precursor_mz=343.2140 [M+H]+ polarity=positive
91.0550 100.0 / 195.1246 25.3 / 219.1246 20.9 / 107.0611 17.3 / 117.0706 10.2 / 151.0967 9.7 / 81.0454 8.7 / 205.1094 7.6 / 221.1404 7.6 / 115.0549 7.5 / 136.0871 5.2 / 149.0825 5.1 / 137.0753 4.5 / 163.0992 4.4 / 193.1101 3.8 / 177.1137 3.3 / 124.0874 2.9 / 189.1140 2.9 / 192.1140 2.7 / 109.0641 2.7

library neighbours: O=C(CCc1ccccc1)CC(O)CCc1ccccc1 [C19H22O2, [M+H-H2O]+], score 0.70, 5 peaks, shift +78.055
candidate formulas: C19H26N4O2 (+3.4 ppm), C14H32FN2O4P (-4.8 ppm), C12H23FN10O (+7.9 ppm), C16H27F5N2 (-7.9 ppm), C13H31ClN4O4 (+9.8 ppm); 32 CHNOPSFCl formulas within 10 ppm
formula: C19H26N4O2
fragments: 219.1246 C11H15N4O+, 195.1246 C9H15N4O+, 117.0706 C9H9+, 91.0550 C7H7+, 81.0454 C4H5N2+
name: N-(1-methoxy-3-phenylpropan-2-yl)-N-methyl-6-(morpholin-4-yl)pyrimidin-4-amine
smiles: COCC(Cc1ccccc1)N(C)c1cc(N2CCOCC2)ncn1
instrument: Bruker timsTOF Pro 2
collision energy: 60 eV
ccs: 182.9
